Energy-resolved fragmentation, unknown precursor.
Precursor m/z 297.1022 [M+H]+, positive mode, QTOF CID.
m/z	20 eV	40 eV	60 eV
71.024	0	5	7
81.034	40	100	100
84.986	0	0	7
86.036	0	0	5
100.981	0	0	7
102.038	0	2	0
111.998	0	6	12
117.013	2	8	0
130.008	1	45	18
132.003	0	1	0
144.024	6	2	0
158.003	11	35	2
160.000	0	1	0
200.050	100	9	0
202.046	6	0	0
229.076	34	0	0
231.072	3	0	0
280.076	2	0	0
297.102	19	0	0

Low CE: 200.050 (C7H10N3O2S+) most intense. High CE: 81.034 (C5H5O+) most intense.
- So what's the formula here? C12H16N4O3S
- Structure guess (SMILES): CCCn1c(O)nnc1SCC(=O)NCc1ccco1
